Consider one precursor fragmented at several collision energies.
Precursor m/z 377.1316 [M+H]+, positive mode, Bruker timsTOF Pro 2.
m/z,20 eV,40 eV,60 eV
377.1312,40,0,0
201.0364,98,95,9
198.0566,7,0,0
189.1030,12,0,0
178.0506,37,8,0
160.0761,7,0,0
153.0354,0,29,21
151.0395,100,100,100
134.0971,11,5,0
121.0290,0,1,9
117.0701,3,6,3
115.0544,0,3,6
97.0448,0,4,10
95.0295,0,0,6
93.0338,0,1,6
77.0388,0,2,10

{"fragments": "201.0364 C9H7F2O3+, 151.0395 C8H7O3+, 77.0388 C6H5+", "formula": "C19H18F2N2O4", "smiles": "O=C(NCc1cc2c(cc1OC(F)F)OCO2)NCC1Cc2ccccc21"}
